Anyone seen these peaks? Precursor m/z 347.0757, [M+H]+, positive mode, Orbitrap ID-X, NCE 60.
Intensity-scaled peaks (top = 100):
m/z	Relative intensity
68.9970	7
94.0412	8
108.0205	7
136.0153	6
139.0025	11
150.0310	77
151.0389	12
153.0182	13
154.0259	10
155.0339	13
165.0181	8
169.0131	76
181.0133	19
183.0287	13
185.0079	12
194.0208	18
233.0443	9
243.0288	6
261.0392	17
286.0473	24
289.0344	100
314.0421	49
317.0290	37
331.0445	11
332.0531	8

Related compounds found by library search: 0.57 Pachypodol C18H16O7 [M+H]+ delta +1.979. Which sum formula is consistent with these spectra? C17H14O8. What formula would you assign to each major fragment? 317.0290 C15H9O8+, 314.0421 C16H10O7+, 289.0344 C14H9O7+, 286.0473 C15H10O6+, 150.0310 C8H6O3+. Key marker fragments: 153.0182 = flavonoid A-ring RDA ion (1,3A+). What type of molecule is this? Flavonoids. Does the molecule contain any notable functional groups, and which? phenol, methoxy, benzene ring. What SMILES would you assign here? COc1c(O)ccc(O)c1-c1cc(=O)c2c(O)cc(O)c(OC)c2o1. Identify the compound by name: Ganhuangenin. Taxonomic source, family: Lamiaceae.
